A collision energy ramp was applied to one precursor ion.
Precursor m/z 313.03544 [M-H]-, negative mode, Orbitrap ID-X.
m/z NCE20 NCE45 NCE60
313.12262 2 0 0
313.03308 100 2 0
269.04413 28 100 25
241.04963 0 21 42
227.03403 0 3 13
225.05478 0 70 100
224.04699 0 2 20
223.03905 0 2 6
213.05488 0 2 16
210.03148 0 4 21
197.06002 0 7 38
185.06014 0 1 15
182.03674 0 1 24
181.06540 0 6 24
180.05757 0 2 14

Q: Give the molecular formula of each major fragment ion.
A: 269.04413 C15H9O5-; 241.04963 C14H9O4-; 227.03403 C13H7O4-; 225.05478 C14H9O3-; 224.04699 C14H8O3-; 213.05488 C13H9O3-; 210.03148 C13H6O3-; 197.06002 C13H9O2-
Q: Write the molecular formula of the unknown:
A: C16H10O7
Q: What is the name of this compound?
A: Endocrocin
Q: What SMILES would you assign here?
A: Oc1cc(O)cc2c1C(=O)c1c(cc(C)c(C(=O)O)c1O)C2=O
